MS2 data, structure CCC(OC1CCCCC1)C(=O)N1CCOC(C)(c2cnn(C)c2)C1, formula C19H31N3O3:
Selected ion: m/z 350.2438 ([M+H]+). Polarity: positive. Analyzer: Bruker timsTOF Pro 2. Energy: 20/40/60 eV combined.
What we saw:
350.244:21% = C19H32N3O3+;268.190:8% = C15H26NO3+;268.166:54% = C13H22N3O3+;186.113:100% = C9H16NO3+;182.129:25% = C9H16N3O+;168.103:5% = C9H14NO2+;140.108:6% = C8H14NO+;139.087:5% = C7H11N2O+;137.095:7% = C9H13O+;123.092:9% = C7H11N2+;121.076:4% = C7H9N2+;109.076:3% = C6H9N2+;100.076:78% = C5H10NO+;98.060:7% = C5H8NO+;95.061:5% = C5H7N2+;94.065:2% = C6H8N+;83.085:5% = C6H11+;83.061:12% = C4H7N2+;82.065:7% = C5H8N+;80.050:3% = C5H6N+
